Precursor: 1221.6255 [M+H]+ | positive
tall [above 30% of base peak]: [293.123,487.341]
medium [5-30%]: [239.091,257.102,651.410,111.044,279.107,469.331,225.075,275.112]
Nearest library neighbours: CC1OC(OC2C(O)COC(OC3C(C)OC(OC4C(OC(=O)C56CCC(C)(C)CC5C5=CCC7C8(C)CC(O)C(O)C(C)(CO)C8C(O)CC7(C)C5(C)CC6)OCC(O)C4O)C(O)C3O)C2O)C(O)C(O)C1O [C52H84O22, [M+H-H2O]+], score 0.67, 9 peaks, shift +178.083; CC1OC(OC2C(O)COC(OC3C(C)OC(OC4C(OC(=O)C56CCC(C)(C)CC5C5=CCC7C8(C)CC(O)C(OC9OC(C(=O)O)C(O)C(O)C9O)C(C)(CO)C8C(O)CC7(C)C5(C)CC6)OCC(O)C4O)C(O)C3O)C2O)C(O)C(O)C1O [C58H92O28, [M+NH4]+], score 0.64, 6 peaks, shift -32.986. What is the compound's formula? C59H96O26. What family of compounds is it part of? Prenol lipids / Terpene glycosides. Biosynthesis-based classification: Terpenoids / Triterpenoids / Oleanane triterpenoids. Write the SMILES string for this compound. CC1OC(OC2C(O)COC(OC3C(C)OC(OC4C(OC(=O)C56CCC(C)(C)CC5C5=CCC7C8(C)CC(O)C(OC9OC(C)C(O)C(O)C9O)C(C)(CO)C8CCC7(C)C5(C)CC6O)OC(C)C(O)C4O)C(O)C3O)C2O)C(O)C(O)C1O. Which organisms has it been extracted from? Bellis perennis, Aster bellidiastrum. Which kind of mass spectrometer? Orbitrap ID-X. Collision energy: NCE 15%.
